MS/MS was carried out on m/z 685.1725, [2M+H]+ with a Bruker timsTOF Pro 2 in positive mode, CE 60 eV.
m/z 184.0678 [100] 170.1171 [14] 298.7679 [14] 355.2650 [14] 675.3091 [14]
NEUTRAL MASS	342.0820
FORMULA	C13H18N4O3S2
SMILES	Cc1nc(S(=O)(=O)Nc2cccc(N=S(C)(C)=O)c2)cn1C
